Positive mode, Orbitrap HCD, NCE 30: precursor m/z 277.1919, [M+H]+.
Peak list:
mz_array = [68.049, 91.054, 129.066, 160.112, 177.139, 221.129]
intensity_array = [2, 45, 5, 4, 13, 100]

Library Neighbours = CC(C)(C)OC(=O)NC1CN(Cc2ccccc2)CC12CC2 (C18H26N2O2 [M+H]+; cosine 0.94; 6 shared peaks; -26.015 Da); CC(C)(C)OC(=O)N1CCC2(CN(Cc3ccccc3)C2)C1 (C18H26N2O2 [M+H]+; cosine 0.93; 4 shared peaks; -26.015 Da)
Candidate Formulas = C13H25FN2O3 (-1.1 ppm), C14H29O3P (-2.9 ppm), C16H24N2O2 (+3.1 ppm); 5 CHNOPSFCl formulas within 5 ppm
Formula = C16H24N2O2
Fragments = 221.129 C12H17N2O2+; 177.139 C11H17N2+; 160.112 C11H14N+; 129.066 C5H9N2O2+; 91.054 C7H7+
Smiles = c1ccccc1CN1CCC(NC(=O)OC(C)(C)C)C1
